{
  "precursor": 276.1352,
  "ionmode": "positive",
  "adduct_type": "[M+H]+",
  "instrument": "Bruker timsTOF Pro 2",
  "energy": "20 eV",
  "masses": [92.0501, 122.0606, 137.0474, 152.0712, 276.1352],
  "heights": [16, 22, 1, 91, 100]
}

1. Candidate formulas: C13H22ClNO3 (-3.3 ppm), C14H17N3O3 (+3.4 ppm), C10H21F3NO2P (+6.3 ppm), C8H18N7O2P (+7.1 ppm), C9H17F4N3O2 (+8.1 ppm); 18 CHNOPSFCl formulas within 10 ppm
2. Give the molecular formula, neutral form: C14H17N3O3
3. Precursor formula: C14H18N3O3+
4. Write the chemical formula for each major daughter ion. 152.0712 C8H10NO2+; 122.0606 C7H8NO+; 92.0501 C6H6N+
5. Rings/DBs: 8
6. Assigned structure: COc1ccnc(Cn2cnc(C)c(C)c2=O)c1OC
